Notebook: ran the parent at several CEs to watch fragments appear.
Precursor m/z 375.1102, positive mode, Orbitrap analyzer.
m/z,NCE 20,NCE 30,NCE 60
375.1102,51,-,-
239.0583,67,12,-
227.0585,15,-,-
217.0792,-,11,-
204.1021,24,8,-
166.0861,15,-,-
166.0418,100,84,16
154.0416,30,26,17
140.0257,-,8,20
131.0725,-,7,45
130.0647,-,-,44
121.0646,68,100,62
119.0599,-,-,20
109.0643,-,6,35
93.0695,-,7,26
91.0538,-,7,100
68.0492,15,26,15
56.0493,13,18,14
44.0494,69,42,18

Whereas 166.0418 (C9H9ClN+) is the most intense fragment under gentle conditions, 91.0538 (C7H7+) prevails under harsh ones.
Q: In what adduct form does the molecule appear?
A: [M+H]+
Q: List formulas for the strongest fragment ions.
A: 239.0583 C11H12ClN2O2+; 227.0585 C10H12ClN2O2+; 204.1021 C12H14NO2+; 166.0861 C9H12NO2+; 166.0418 C9H9ClN+; 154.0416 C8H9ClN+; 140.0257 C7H7ClN+; 131.0725 C9H9N+
Q: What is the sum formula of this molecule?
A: C19H19ClN2O4
Q: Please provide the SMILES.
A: Cc1ccccc1OCC(=O)NCC1CN(c2cccc(Cl)c2)C(=O)O1
